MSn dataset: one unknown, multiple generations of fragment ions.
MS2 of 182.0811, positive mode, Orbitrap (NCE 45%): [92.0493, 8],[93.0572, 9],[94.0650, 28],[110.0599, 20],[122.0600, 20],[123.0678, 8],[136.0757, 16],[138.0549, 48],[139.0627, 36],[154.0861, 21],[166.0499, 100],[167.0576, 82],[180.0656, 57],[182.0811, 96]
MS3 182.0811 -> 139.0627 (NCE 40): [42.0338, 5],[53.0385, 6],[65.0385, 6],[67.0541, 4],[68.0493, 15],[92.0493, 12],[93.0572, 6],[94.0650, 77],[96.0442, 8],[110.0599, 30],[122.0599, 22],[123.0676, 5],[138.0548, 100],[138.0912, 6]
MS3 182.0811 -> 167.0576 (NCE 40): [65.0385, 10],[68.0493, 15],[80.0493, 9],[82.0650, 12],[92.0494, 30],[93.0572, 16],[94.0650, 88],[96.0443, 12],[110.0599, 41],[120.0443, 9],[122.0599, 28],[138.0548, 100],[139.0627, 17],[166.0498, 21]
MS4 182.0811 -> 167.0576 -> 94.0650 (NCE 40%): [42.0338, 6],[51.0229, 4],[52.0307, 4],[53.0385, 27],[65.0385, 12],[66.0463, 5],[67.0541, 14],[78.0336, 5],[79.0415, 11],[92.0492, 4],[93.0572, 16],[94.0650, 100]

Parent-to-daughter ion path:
C9H12NO3+ -(C2H3O)-> C7H9NO2+
C9H12NO3+ -(CH3)-> C8H9NO3+ -(C2HO3)-> C6H8N+
{"adduct": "[M+H]+", "formula": "C9H11NO3", "smiles": "CCc1cc(C(=O)O)cn(C)c1=O"}
